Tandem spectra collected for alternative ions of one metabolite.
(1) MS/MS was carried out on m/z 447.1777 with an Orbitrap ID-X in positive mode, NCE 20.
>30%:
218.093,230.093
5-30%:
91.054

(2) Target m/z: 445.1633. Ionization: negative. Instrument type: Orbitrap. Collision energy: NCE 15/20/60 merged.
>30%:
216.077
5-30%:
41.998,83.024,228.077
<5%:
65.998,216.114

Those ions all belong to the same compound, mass 446.1704 from 447.1777 as [M+H]+, 446.1706 from 445.1633 as [M-H]-.
Formula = C23H22N6O4
Fragments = from the [M-H]- precursor, 41.998 CNO-
Smiles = Nc1c(Cc2c(N)n(Cc3ccccc3)c(=O)[nH]c2=O)c(=O)[nH]c(=O)n1Cc1ccccc1
